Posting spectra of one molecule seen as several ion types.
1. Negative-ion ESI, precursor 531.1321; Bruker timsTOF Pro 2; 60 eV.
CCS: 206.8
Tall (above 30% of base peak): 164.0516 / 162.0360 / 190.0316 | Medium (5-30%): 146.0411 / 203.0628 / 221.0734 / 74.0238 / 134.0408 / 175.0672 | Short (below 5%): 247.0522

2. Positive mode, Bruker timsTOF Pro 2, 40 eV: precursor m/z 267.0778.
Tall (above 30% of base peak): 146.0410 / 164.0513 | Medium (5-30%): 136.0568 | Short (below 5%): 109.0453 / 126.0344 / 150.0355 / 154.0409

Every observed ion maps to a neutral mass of 266.0697 from 531.1321 as [2M-H]-; 266.0705 from 267.0778 as [M+H]+.
Question: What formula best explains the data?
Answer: C12H11FN2O4
Question: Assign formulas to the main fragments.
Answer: from the [2M-H]- precursor, 221.0734 C11H10FN2O2-; 203.0628 C11H8FN2O-; 164.0516 C9H7FNO-; 162.0360 C9H5FNO-; 146.0411 C9H5FN-
Question: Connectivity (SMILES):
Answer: O=C(O)CNC(=O)C1CC(=O)Nc2cc(F)ccc21
